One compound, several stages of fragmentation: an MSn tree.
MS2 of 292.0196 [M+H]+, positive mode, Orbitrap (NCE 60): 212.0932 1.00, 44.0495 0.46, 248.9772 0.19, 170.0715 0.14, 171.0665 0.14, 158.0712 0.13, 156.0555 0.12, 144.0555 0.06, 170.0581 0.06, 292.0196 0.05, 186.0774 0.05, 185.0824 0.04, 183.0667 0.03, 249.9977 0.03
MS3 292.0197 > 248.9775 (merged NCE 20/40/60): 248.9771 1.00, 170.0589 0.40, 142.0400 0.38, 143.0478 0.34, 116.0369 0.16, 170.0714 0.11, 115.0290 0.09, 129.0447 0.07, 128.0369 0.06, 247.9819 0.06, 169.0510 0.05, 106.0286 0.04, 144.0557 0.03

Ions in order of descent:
C11H11BrN5+ -(C2H5N)-> C9H6BrN4+
{"formula": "C11H10BrN5", "smiles": "Brc1c(NC2=NCCN2)ccc2nccnc12", "name": "brimonidine"}
